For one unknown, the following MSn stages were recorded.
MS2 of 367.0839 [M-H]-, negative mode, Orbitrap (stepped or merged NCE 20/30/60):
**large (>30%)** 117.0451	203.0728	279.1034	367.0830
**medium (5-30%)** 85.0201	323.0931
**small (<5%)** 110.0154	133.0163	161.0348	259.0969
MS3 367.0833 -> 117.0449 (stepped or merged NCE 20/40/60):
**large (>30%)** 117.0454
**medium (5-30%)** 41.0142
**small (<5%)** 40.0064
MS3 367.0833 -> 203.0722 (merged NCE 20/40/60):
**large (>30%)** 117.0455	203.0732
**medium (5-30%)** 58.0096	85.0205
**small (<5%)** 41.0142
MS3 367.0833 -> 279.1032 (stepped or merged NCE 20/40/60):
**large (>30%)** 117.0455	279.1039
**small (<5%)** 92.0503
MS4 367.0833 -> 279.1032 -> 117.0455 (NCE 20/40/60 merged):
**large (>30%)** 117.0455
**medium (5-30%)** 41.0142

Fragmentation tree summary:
C18H12FN4O4- -(C2O4)-> C16H12FN4-
formula: C18H13FN4O4
smiles: c1c(Nc2ncc(F)c(Nc3ccc(C(=O)O)cc3)n2)cccc1C(=O)O
